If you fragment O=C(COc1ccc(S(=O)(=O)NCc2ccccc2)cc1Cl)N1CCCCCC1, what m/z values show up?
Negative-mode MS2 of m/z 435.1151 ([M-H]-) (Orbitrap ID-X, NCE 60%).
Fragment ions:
63.9618 61 "O2S-"
64.9697 1000 "HO2S-"
125.9871 60
126.9949 218
141.9818 147
168.0116 61 "C7H6NO2S-"
189.9482 33
230.0367 62
231.0446 31
